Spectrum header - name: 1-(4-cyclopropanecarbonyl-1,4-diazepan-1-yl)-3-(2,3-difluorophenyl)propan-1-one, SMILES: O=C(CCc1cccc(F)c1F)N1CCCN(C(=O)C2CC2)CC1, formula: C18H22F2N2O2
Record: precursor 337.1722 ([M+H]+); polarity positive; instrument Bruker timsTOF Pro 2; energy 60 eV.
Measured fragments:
{69.0348, 5.1} (C4H5O+)|{73.0772, 5.2}|{75.0242, 4.9}|{84.0822, 7.8} (C5H10N+)|{91.0551, 9.8}|{98.0610, 2.5} (C5H8NO+)|{99.0926, 4.2} (C5H11N2+)|{101.0394, 37.6}|{101.1086, 82.3} (C5H13N2+)|{115.0364, 7.3} (C6H5F2+)|{121.0454, 20.2}|{126.0922, 7.2} (C7H12NO+)|{127.0360, 18.6} (C7H5F2+)|{129.0453, 5.5}|{139.0357, 3.8} (C8H5F2+)|{141.0521, 100.0} (C8H7F2+)
CCS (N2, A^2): 172.1
